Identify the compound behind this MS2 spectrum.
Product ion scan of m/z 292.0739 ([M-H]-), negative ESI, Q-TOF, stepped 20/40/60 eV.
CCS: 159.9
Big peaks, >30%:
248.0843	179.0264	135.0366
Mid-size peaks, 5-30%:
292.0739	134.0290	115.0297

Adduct [M-H]- -> M = 292.0739 + 1.0073 = 293.0812 Da
Q: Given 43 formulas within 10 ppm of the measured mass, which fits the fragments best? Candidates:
C13H12FN3O4 0.0 ppm, 100%
C10H12N7O2P +7.4 ppm, 100%
C11H11F4N3O2 +8.3 ppm, 100%
C9H8FN9O2 +9.1 ppm, 100%
Fragment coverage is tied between C13H12FN3O4 and C10H12N7O2P; the assignment is C13H12FN3O4 (0.0 ppm, RDBE 9).
So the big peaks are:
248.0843 C12H11FN3O2-, loss of carbon dioxide (CO2)
135.0366 C7H4FN2-, loss of C6H7NO4
134.0290 C7H3FN2-, loss of C6H8NO4
115.0297 C7H3N2-, loss of C6H8FNO4
Substructures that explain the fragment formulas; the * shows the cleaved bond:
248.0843 *C1COCCN1C(=O)c1cc(F)cc2[nH]cnc12
135.0366 *c1cc(F)cc2[nH]cnc12
134.0290 *c1cc(F)cc2[nH]cnc12
115.0297 *c1cc(*)c2nc[nH]c2c1
This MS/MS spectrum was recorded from O=C(O)C1COCCN1C(=O)c1cc(F)cc2[nH]cnc12, which has the formula C13H12FN3O4.
